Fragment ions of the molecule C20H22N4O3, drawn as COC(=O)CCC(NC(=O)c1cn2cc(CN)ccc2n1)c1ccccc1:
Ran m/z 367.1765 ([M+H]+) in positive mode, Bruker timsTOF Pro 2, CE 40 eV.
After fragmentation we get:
# MZ,height,Ion
91.0544,2,C7H7+
115.0546,6,C9H7+
117.0704,100,C9H9+
135.0814,5,C9H11O+
145.0655,8,C10H9O+
174.0672,27,C9H8N3O+
CCS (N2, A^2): 193.6
